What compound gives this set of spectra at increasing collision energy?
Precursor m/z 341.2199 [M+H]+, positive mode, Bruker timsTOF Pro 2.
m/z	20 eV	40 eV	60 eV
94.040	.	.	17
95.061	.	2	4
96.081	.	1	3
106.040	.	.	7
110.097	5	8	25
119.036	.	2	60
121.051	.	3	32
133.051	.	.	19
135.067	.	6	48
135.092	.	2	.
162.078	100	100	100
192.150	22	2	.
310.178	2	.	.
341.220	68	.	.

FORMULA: C17H24N8
SMILES: CN(CC1CCCN(C)C1c1ccnn1C)c1ncnc2nc[nH]c12
